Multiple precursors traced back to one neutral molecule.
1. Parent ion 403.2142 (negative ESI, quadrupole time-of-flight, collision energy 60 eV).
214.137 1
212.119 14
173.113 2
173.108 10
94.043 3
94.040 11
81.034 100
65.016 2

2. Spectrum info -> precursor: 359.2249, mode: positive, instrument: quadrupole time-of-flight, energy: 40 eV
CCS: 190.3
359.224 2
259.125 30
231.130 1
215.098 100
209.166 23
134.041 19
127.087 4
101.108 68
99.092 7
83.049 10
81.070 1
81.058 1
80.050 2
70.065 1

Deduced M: 358.2160 from 403.2142 as [M+HCOO]-; 358.2176 from 359.2249 as [M+H]+.
- Provide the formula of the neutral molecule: C20H27FN4O
- Assign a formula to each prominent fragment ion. from the [M+HCOO]- precursor, 173.108 C11H13N2-; 81.034 C5H5O-
- Please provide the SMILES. CN1CCN(C(=O)CC2CCN(Cc3ccc(C#N)c(F)c3)CC2)CC1
